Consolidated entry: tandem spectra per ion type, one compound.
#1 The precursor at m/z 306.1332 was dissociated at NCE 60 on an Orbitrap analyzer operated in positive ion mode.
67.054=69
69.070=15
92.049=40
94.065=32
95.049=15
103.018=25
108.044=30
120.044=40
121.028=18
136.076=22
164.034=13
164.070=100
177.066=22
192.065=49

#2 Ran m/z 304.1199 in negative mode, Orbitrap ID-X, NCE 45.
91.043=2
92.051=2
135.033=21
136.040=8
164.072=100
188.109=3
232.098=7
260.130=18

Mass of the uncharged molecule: 305.1259 from 306.1332 as [M+H]+, 305.1272 from 304.1199 as [M-H]-.
FORMULA	C16H19NO5
FRAGMENTS	from the [M+H]+ precursor, 192.065 C10H10NO3+, 164.070 C9H10NO2+, 120.044 C7H6NO+, 92.049 C6H6N+, 67.054 C5H7+
SMILES	CCOC(=O)c1ccc(NC(=O)C2CCC(C(=O)O)C2)cc1
